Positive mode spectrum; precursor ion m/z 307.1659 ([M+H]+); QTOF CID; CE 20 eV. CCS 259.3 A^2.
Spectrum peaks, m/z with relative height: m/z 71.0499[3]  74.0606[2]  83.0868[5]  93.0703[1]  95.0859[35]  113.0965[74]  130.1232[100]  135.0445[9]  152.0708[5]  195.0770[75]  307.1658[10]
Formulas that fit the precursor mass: C16H22N2O4 (+2.2 ppm), C14H19FN6O (-5.9 ppm), C11H22F4N2O3 (+6.4 ppm); 24 CHNOPSFCl formulas within 10 ppm. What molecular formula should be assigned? C16H22N2O4. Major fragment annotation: 195.0770 C9H11N2O3+; 130.1232 C7H16NO+; 113.0965 C7H13O+. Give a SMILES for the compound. CCC1CC(NC(=O)NCc2ccc(C(=O)O)cc2)CCO1.
